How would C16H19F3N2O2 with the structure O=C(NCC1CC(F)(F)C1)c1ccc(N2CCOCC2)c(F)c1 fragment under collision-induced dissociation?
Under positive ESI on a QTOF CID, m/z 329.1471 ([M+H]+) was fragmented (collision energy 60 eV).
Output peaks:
idx,mass,intensity
1,208.0768,88.7
2,180.0819,20.9
3,166.0540,20.4
4,164.0503,28.5
5,150.0353,100.0
6,138.0711,44.6
7,137.0638,35.1
8,136.0561,48.0
9,136.0319,14.7
10,135.0483,23.0
11,124.0555,31.9
12,122.0404,46.2
13,117.0568,20.6
14,116.0495,26.3
15,109.0452,84.4
16,108.0372,15.9
17,97.0447,16.4
18,95.0293,18.6
19,91.0544,15.8
20,85.0447,43.3
